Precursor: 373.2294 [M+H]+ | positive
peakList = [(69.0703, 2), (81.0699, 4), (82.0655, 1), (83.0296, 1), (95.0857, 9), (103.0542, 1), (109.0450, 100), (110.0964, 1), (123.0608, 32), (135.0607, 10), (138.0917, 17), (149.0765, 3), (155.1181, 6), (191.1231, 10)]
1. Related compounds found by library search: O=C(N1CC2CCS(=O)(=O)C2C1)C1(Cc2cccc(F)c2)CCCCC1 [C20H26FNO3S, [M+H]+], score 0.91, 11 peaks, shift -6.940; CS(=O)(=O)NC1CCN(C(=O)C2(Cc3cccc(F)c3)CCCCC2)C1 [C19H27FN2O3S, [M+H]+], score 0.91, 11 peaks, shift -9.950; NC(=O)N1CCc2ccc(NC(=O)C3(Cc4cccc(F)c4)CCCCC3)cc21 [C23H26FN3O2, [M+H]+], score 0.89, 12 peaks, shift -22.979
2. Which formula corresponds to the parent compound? C22H29FN2O2
3. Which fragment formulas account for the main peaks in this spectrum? 138.0917 C8H12NO+, 123.0608 C8H8F+, 109.0450 C7H6F+
4. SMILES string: O=C1CCC(NC(=O)C2(Cc3cccc(F)c3)CCCCC2)C2(CCC2)N1
5. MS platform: Bruker timsTOF Pro 2
6. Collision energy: 40 eV
7. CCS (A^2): 184.9
